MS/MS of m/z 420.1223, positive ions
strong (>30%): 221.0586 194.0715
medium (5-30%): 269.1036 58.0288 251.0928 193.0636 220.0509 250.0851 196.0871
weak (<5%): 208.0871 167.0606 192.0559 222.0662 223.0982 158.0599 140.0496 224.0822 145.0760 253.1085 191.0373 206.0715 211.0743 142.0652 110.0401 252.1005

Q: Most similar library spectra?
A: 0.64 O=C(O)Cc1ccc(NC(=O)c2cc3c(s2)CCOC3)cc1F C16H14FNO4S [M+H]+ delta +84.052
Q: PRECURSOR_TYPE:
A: [M+H]+
Q: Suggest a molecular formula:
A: C22H18ClN5O2
Q: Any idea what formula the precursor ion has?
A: C22H19ClN5O2+
Q: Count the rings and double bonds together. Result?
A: 16
Q: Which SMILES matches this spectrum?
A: c1cc(-c2cnc3cnc(C(=O)N(C)c4ccc(Cl)cc4)cn23)ccc1C(=O)NC
Q: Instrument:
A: Orbitrap ID-X
Q: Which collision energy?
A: NCE 60
